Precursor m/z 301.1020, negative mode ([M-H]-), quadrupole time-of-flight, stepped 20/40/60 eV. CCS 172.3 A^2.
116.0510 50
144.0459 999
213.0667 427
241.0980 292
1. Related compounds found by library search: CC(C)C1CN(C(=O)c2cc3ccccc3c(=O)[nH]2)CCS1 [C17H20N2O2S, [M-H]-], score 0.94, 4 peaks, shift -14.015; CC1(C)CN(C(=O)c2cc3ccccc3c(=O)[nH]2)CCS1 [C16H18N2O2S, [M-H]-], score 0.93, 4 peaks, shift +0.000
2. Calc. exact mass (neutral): 302.1089
3. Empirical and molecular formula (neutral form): C16H18N2O2S
4. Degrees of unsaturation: 9
5. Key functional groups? amide; thioether; benzene ring; pyridine
6. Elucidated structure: CCCC1SCCN1C(=O)c1cc2ccccc2c(=O)[nH]1
7. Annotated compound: 3-(2-propyl-1,3-thiazolidine-3-carbonyl)-1,2-dihydroisoquinolin-1-one
